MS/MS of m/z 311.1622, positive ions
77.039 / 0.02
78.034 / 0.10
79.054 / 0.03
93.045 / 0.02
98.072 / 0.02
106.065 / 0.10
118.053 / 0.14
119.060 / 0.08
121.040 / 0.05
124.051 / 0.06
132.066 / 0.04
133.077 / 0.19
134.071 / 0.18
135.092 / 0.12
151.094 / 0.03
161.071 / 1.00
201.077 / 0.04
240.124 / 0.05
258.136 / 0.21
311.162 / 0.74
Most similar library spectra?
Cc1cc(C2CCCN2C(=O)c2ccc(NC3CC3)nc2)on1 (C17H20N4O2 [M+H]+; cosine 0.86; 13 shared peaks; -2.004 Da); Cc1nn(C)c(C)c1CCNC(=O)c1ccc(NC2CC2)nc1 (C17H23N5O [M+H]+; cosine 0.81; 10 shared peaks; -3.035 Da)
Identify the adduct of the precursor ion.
[M+H]+
Molecule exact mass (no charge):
310.1542
Candidate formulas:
C13H27O6P (+1.3 ppm), C13H19FN6O2 (-1.4 ppm), C16H18N6O (+2.3 ppm), C11H24FN4O3P (-6.7 ppm); 33 CHNOPSFCl formulas within 10 ppm
Top-ranked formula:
C16H18N6O
Major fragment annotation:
258.136 C13H16N5O+; 161.071 C9H9N2O+; 133.077 C8H9N2+
Structure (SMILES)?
Cc1cc(NC(=O)c2ccc(NC3CC3)nc2)n(CCC#N)n1
Compound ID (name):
N-[1-(2-cyanoethyl)-3-methyl-1H-pyrazol-5-yl]-6-(cyclopropylamino)pyridine-3-carboxamide
Instrument:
Bruker timsTOF Pro 2
Collision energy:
20/40/60 eV combined
CCS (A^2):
171.2
